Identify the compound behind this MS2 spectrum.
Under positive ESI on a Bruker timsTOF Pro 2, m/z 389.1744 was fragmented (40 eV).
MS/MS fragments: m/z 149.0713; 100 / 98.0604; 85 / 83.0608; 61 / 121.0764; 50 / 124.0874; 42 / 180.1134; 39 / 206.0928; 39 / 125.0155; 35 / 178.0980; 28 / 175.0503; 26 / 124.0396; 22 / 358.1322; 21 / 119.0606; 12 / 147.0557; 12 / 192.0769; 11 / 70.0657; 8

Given [M+H]+, one obtains M = 389.1744 - 1.0073 = 388.1671 Da.
formula_candidates=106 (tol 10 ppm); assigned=C20H25ClN4O2; error=+1.3 ppm; rdbe=10
Formulas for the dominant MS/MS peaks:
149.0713 C8H9N2O+, loss of C12H17ClN2O
124.0874 C6H10N3+, loss of C14H16ClNO2
121.0764 C7H9N2+, loss of C13H17ClN2O2
98.0604 C5H8NO+, loss of C15H18ClN3O
83.0608 C4H7N2+, loss of C16H19ClN2O2
These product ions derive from CN1C(=O)CC(C(=O)NCC(C)(C)c2cccc(Cl)c2)C1c1nccn1C, molecular formula C20H25ClN4O2.
